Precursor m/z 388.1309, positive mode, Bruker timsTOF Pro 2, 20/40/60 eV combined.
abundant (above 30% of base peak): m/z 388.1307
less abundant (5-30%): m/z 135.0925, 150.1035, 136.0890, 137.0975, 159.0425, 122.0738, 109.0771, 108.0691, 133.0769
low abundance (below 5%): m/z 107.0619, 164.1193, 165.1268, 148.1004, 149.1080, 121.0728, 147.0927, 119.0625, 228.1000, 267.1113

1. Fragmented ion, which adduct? [M+H]+
2. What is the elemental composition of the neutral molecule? C17H20F3N3O2S
3. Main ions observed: 159.0425 C8H6F3+
4. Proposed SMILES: c1ccc(CS(=O)(=O)N(C)C2CCCc3c2cnn3C)c(C(F)(F)F)c1
5. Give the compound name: N-methyl-N-(1-methyl-4,5,6,7-tetrahydro-1H-indazol-4-yl)-1-[2-(trifluoromethyl)phenyl]methanesulfonamide
